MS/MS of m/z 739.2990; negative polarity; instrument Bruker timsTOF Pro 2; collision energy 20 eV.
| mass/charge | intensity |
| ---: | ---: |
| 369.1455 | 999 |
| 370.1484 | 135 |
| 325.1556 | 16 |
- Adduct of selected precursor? [2M-H]-
- Formula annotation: C20H22N2O5
- Sum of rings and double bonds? 11
- functional_groups: carboxylic acid, amide, methoxy, benzene ring, pyridine
- Structure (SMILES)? COc1cc2c(cc1OC)C(CC(=O)O)N(C(=O)c1cccc(C)n1)CC2
